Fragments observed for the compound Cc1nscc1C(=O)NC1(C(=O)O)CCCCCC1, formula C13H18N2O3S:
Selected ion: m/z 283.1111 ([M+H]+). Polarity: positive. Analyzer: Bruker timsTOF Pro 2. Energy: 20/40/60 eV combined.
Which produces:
  283.1115/0.02 "C13H19N2O3S+"
  237.1062/0.26 "C12H17N2OS+"
  126.0014/1.00 "C5H4NOS+"
  112.1127/0.31 "C7H14N+"
  98.0067/0.03 "C4H4NS+"
  95.0867/0.02 "C7H11+"
  84.9750/0.11
Collision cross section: 162.1
